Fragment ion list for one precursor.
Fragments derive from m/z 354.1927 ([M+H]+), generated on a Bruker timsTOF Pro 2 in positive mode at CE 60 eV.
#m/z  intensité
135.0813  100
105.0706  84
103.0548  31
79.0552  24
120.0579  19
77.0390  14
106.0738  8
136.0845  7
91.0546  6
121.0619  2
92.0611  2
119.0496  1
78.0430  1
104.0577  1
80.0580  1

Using [M+H]+, the arithmetic 354.1927 - 1.0073 gives 353.1854 Da for M.
33 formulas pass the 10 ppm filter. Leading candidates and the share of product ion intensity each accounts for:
C19H23N5O2 +0.7 ppm, 100%
C16H24FN5O3 -2.5 ppm, 100%
C17H28N3O3P -4.0 ppm, 100%
C16H27N5O2S -8.8 ppm, 100%
Tie-break: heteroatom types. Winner C19H23N5O2 (+0.7 ppm, RDBE 11); runner-up C16H24FN5O3 needs more element kinds.
Proposed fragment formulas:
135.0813 C9H11O+, loss of C10H13N5O
105.0706 C8H9+, loss of C11H15N5O2
103.0548 C8H7+, loss of C11H17N5O2
91.0546 C7H7+, loss of C12H17N5O2; benzyl/tropylium
79.0552 C6H7+, loss of C13H17N5O2
77.0390 C6H5+, loss of C13H19N5O2; phenyl
Substructures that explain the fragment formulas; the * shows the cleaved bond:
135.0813 *CCc1ccc(OC)cc1
105.0706 *CCc1ccc(*)cc1
103.0548 *CCc1ccc(*)cc1
91.0546 *Cc1ccc(*)cc1
Confirmed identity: (2S,4R)-4-methoxy-1-[2-(4-methoxyphenyl)ethyl]-2-{[1,2,4]triazolo[4,3-a]pyrazin-3-yl}pyrrolidine, C19H23N5O2, COc1ccc(CCN2CC(OC)CC2c2nnc3cnccn23)cc1
